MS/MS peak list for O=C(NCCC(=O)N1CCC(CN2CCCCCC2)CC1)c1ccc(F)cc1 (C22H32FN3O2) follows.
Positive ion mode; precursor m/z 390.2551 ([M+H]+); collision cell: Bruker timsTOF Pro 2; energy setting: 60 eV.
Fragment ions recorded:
95.030 17 C6H4F+
98.097 50 C6H12N+
112.113 2 C7H14N+
123.025 100 C7H4FO+
180.175 2 C12H22N+
CCS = 188.0
